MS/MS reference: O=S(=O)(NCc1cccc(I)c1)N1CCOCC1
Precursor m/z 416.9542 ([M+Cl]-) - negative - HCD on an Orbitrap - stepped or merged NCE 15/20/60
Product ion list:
ABUNDANT at m/z 126.9039; 380.9758.
LESS ABUNDANT at m/z 63.9617.
LOW ABUNDANCE at m/z 64.9695.
